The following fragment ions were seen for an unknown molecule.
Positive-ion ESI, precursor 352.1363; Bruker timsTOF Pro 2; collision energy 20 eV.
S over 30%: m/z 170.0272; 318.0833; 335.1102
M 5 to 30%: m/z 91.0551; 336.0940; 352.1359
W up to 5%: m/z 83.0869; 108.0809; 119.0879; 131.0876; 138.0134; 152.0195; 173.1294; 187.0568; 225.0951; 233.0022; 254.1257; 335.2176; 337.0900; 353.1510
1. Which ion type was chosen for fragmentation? [M+NH4]+
2. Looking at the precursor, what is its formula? C13H26N3O4S2+
3. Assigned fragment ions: 335.1102 C13H23N2O4S2+; 318.0833 C13H20NO4S2+; 170.0272 C7H8NO2S+
4. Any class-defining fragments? 91.0551 = benzyl/tropylium
5. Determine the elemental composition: C13H22N2O4S2
6. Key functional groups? sulfonamide, benzene ring
7. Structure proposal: c1(CNS(=O)(=O)CCC(C)(C)C)cccc(S(N)(=O)=O)c1
